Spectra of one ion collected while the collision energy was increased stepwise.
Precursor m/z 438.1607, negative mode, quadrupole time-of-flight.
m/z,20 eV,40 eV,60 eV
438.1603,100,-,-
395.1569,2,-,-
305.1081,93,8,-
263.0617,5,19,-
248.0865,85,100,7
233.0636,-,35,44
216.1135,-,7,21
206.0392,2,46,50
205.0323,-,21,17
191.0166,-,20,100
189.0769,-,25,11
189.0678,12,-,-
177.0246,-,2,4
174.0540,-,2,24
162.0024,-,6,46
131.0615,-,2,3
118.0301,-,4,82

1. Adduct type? [M-H]-
2. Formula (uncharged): C22H25N5O3S
3. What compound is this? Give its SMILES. COc1ccc(-c2nnc(SCC(=O)NC(=O)NCc3ccccc3)n2C(C)C)cc1
